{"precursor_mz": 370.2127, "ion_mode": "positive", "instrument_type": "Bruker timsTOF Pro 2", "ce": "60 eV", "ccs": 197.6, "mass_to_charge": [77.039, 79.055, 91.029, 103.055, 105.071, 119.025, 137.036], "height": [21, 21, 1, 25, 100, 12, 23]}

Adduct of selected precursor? [M+H]+
Assigned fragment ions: 137.036 C6H5N2O2+; 119.025 C6H3N2O+; 105.071 C8H9+; 103.055 C8H7+; 79.055 C6H7+; 77.039 C6H5+
Fragment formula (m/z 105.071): C8H9+
From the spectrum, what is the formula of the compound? C21H27N3O3
Which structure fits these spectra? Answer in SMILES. CC(O)C1CCN(C(=O)Nc2ccc(OCCc3ccccc3)nc2)CC1
Proposed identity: 4-(1-hydroxyethyl)-N-[6-(2-phenylethoxy)pyridin-3-yl]piperidine-1-carboxamide
